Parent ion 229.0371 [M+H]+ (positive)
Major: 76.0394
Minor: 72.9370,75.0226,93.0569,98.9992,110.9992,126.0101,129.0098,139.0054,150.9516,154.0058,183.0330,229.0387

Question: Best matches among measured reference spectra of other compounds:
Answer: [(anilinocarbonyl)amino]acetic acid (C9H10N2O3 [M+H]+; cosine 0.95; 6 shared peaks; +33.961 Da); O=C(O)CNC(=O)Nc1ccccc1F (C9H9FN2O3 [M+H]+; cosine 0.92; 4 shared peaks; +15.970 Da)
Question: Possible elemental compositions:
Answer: C8H9N2O4P (-0.7 ppm), C7H5FN4O4 (+1.5 ppm), C9H9ClN2O3 (-1.5 ppm), C5H7F3N4OS (+2.4 ppm), C7H13FO3S2 (+3.5 ppm); 7 CHNOPSFCl formulas within 5 ppm
Question: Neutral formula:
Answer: C9H9ClN2O3
Question: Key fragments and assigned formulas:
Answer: 126.0101 C6H5ClN+; 76.0394 C2H6NO2+
Question: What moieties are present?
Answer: carboxylic acid, urea, benzene ring, aryl chloride
Question: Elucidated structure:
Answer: O=C(O)CNC(=O)Nc1cccc(Cl)c1
Question: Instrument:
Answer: Orbitrap ID-X, MSn scans merged into one pseudo-MS2
Question: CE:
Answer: merged NCE 15/20/40/60
